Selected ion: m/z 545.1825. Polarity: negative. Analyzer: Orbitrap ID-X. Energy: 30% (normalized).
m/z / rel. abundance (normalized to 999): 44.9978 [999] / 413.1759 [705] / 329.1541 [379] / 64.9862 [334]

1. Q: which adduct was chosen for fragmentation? [M+HCOO]-
2. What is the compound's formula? C25H31F3O5S
3. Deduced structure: CCC(=O)OC1(C(=O)SCF)C(C)CC2C3CC(F)C4=CC(=O)C=CC4(C)C3(F)C(O)CC21C
4. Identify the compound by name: Fluticasone propionate
